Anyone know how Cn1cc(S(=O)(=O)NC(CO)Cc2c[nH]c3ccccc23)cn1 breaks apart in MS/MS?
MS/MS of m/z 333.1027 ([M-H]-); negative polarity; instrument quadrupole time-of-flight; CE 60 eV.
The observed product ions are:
**S (> 30 %)** 77.9656
**M (5–30 %)** 81.0460 117.9844 160.0190
**W (≤ 5 %)** 78.9731 79.9809
